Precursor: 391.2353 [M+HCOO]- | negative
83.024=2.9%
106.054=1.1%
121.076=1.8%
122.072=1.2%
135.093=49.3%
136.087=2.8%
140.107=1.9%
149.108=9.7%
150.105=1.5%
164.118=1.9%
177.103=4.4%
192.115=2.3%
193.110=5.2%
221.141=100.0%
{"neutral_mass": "346.2369", "formula": "C19H30N4O2", "fragments": "221.141 C11H17N4O-, 193.110 C9H13N4O-, 177.103 C10H13N2O-, 149.108 C9H13N2-, 135.093 C8H11N2-", "name": "2-(2-cyclohexylacetamido)-N-({2-[ethyl(methyl)amino]pyridin-4-yl}methyl)acetamide", "smiles": "CCN(C)c1cc(CNC(=O)CNC(=O)CC2CCCCC2)ccn1", "instrument": "Bruker timsTOF Pro 2", "collision_energy": "60 eV", "ccs": "196.7"}
